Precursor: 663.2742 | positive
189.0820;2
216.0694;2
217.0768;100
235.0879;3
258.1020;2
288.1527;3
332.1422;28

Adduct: [2M+H]+
Formula: C17H18FN3O3
Groups: carboxylic acid; amide; benzene ring; pyrazole; aryl fluoride
Smiles: c1(C)cc(C)n(-c2ccc(C(=O)N(CC(=O)O)C3CC3)cc2F)n1
Instrument: Bruker timsTOF Pro 2
Collision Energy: 60 eV
Ccs: 244.4
